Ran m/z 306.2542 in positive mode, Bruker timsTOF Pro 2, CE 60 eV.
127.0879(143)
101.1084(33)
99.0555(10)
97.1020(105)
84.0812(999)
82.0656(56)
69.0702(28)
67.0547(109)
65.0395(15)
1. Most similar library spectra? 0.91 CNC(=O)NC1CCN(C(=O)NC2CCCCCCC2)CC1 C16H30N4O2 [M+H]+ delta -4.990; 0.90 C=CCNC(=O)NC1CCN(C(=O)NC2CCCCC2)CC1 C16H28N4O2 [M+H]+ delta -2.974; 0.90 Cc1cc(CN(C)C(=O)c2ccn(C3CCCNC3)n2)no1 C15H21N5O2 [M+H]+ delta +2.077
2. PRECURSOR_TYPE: [M+H]+
3. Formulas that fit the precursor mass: C18H31N3O (+0.7 ppm), C16H36NO2P (-4.7 ppm), C11H28FN9 (+5.7 ppm); 5 CHNOPSFCl formulas within 10 ppm
4. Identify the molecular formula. C18H31N3O
5. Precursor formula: C18H32N3O+
6. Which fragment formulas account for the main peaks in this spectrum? 127.0879 C6H11N2O+, 97.1020 C7H13+, 84.0812 C5H10N+, 82.0656 C5H8N+, 67.0547 C5H7+
7. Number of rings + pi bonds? 5
8. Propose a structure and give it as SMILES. CC1CCC(N2CCC(NC(=O)NC3CC=CC3)CC2)CC1
9. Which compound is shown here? 3-(cyclopent-3-en-1-yl)-1-[1-(4-methylcyclohexyl)piperidin-4-yl]urea
